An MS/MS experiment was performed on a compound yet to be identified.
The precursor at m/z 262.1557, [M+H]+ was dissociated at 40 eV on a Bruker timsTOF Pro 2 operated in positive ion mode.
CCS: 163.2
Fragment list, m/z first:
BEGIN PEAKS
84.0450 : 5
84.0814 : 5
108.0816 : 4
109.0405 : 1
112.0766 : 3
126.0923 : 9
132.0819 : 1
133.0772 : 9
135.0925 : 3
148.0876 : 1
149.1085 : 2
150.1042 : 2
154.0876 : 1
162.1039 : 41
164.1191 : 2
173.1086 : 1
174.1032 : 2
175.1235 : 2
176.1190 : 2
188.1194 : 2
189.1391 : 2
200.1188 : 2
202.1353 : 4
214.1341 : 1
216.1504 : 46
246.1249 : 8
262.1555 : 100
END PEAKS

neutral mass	261.1477
precursor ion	C14H20N3O2+
fragments	246.1249 C13H16N3O2+; 216.1504 C13H18N3+; 202.1353 C12H16N3+; 162.1039 C9H12N3+; 133.0772 C8H9N2+; 112.0766 C6H10NO+; 84.0814 C5H10N+; 84.0450 C4H6NO+
neutral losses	CH2O2 (formic acid (or H2O + CO)) to 216.1504
formula	C14H19N3O2
rdbe	7
groups	carboxylic acid; aniline nitrogen; pyrrolidine; pyrimidine
smiles	Cc1cc(N2CCC(C)(C(=O)O)C2)nc(C2CC2)n1
